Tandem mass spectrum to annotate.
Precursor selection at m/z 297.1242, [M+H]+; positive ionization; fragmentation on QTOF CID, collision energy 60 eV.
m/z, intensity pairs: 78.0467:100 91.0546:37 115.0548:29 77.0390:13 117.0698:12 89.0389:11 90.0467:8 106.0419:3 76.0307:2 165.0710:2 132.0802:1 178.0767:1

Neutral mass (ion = [M+H]+): 297.1242 - 1.0073 = 296.1169 Da.
formula_candidates=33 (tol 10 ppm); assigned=C17H16N2O3; error=+2.8 ppm; rdbe=11
Annotated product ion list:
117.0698 C9H9+, loss of C8H8N2O3
115.0548 C9H7+, loss of C8H10N2O3
91.0546 C7H7+, loss of C10H10N2O3; benzyl/tropylium
90.0467 C7H6+, loss of C10H11N2O3
89.0389 C7H5+, loss of C10H12N2O3
78.0467 C6H6+, loss of C11H11N2O3
77.0390 C6H5+, loss of C11H12N2O3; phenyl
Fragments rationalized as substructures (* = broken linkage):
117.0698 *C1(c2ccccc2)CC1
115.0548 *C1(c2ccccc2)CC1
91.0546 *Cc1ccc(*)cc1
90.0467 *Cc1ccc(*)cc1
Answer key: N-[(4-nitrophenyl)methyl]-1-phenylcyclopropane-1-carboxamide (C17H16N2O3); SMILES O=C(NCc1ccc([N+](=O)[O-])cc1)C1(c2ccccc2)CC1
